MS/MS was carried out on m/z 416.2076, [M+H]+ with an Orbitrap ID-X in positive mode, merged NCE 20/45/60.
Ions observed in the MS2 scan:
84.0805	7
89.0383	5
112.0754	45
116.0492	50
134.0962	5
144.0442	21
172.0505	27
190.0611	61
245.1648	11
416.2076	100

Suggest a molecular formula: C24H25N5O2
Canonical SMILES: CC1Cc2ccccc2N1C(=O)C1CCN(C(=O)c2cc(-c3ccncc3)n[nH]2)CC1
Common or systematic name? 2-METHYL-1-{1-[5-(PYRIDIN-4-YL)-1H-PYRAZOLE-3-CARBONYL]PIPERIDINE-4-CARBONYL}-2,3-DIHYDRO-1H-INDOLE
